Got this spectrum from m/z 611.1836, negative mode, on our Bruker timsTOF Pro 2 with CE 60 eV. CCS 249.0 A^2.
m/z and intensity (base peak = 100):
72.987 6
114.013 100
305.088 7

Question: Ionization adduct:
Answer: [2M-H]-
Question: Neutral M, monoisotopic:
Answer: 306.0951
Question: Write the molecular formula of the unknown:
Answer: C14H15FN4OS
Question: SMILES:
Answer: Cc1nnc(NC(=O)NC2(c3ccc(F)cc3)CCC2)s1
